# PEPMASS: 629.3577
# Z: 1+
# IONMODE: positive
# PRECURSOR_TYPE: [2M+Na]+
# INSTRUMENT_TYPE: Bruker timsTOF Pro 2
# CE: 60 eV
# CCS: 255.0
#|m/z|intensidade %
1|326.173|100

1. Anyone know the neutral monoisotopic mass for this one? 303.1834
2. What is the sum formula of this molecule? C18H25NO3
3. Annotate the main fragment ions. 326.173 C18H25NNaO3+
